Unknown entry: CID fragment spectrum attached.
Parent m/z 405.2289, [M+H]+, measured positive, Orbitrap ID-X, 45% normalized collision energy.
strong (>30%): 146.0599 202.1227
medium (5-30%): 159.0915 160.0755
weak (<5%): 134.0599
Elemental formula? C24H28N4O2. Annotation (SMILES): CC(C)CC(C(=O)NCCCc1nc2ccccc2[nH]1)N1Cc2ccccc2C1=O.
